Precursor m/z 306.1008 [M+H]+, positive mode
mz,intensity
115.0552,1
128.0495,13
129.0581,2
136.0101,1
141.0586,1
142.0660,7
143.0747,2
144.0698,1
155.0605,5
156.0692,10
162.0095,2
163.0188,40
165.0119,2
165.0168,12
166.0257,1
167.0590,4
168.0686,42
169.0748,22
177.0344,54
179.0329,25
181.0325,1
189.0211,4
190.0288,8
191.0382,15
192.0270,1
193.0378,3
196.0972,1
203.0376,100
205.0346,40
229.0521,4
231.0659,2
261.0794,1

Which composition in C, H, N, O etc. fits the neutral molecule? C15H16ClN3O2
Which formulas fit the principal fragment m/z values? 203.0376 C11H8ClN2+; 191.0382 C10H8ClN2+; 168.0686 C11H8N2+; 155.0605 C10H7N2+; 128.0495 C9H6N+
Connectivity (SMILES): COC1CC(C(N)=O)N(c2ccnc3ccc(Cl)cc23)C1
Record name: (2S,4S)-1-(6-chloroquinolin-4-yl)-4-methoxypyrrolidine-2-carboxamide
MS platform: Bruker timsTOF Pro 2
CE: 60 eV
Collision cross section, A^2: 167.0
